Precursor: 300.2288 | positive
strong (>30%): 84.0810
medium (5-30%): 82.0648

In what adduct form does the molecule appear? [M+H]+
Provide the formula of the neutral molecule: C15H29N3O3
Report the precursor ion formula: C15H30N3O3+
Can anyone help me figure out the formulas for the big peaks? 84.0810 C5H10N+, 82.0648 C5H8N+
What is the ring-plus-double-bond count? 3
Putative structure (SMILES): CCOCC(O)CN1CCN(C(=O)C2CCCN2C)CC1
MS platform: Bruker timsTOF Pro 2
Energy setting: 60 eV
CCS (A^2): 180.9
